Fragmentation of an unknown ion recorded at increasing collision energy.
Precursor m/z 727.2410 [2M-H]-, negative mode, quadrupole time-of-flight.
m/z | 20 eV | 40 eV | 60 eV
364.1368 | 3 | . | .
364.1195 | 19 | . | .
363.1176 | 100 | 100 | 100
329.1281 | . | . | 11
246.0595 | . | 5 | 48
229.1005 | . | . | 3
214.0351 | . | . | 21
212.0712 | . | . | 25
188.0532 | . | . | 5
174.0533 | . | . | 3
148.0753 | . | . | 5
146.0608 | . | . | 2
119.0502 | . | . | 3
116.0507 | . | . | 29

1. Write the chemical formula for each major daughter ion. 116.0507 C8H6N-
2. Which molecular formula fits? C21H20N2O2S
3. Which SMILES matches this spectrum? O=C(Cc1csc(Cc2ccccc2)n1)N1CCc2ccc(O)cc2C1
